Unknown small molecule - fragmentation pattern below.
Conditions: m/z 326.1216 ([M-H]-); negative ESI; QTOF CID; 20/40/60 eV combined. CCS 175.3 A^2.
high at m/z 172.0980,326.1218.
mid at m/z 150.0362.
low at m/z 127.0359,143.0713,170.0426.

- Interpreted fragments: 172.0980 C8H14NO3-, 150.0362 C8H5FNO-, 127.0359 C7H5F2-
- Name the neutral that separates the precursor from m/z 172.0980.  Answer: C8H4F2O
- Neutral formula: C16H19F2NO4
- Moieties: carboxylic acid; amide; benzene ring; aryl fluoride
- What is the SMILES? Fc1ccc(CC(=O)NCC(C(=O)O)C2CCOCC2)c(F)c1
